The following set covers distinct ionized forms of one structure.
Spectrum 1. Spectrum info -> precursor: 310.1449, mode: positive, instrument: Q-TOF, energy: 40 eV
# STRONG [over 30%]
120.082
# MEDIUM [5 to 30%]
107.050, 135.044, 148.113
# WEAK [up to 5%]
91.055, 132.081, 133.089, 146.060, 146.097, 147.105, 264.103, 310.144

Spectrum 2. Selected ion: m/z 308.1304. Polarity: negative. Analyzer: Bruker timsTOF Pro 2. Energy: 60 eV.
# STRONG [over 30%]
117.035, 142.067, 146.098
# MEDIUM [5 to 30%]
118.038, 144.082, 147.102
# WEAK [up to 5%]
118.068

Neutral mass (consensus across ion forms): 309.1376 from 310.1449 as [M+H]+, 309.1377 from 308.1304 as [M-H]-
Formula	C19H19NO3
Fragments	from the [M-H]- precursor, 146.098 C10H12N-, 144.082 C10H10N-, 142.067 C10H8N-, 118.068 C8H8N-, 117.035 C8H5O-
Smiles	Cc1ccc2c(c1)N(C(=O)Cc1ccc(C(=O)O)cc1)CCC2
Name	4-[2-(7-methyl-1,2,3,4-tetrahydroquinolin-1-yl)-2-oxoethyl]benzoic acid
